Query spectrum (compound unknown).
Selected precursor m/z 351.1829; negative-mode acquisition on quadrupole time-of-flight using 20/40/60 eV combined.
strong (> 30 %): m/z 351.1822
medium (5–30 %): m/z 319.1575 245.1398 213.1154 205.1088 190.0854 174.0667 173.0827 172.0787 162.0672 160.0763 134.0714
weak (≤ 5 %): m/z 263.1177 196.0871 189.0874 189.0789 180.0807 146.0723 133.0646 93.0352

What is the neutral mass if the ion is [M-H]-? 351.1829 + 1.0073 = 352.1902 Da.
Candidate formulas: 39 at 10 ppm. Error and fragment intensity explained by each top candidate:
C20H24N4O2 +0.7 ppm, 93%
C13H24N10S -1.2 ppm, 84%
C17H25FN4O3 -2.5 ppm, 95%
C13H21FN10O +5.1 ppm, 95%
C17H28N4O2S -8.9 ppm, 96%
Result: C20H24N4O2 (+0.7 ppm, RDBE 11). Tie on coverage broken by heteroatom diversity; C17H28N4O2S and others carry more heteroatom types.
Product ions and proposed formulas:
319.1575 C19H19N4O-, loss of methanol (CH4O)
213.1154 C12H13N4-, loss of C8H10O2
205.1088 C10H13N4O-, loss of C10H10O
173.0827 C9H9N4-, loss of C11H14O2
162.0672 C8H8N3O-, loss of C12H15NO
160.0763 C10H10NO-, loss of C10H13N3O
134.0714 C7H8N3-, loss of C13H15NO2
Explained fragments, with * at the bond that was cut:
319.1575 *C1CC(c2nc(C3CC3)n[nH]2)N(CC2=Cc3ccccc3OC2)C1
205.1088 *N1CC(OC)CC1c1nc(C2CC2)n[nH]1
173.0827 *C1CC(c2nc(C3CC3)n[nH]2)N(*)C1
160.0763 *N(*)CC1=Cc2ccccc2OC1
This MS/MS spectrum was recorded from COC1CC(c2nc(C3CC3)n[nH]2)N(CC2=Cc3ccccc3OC2)C1, which has the formula C20H24N4O2.
Caveat: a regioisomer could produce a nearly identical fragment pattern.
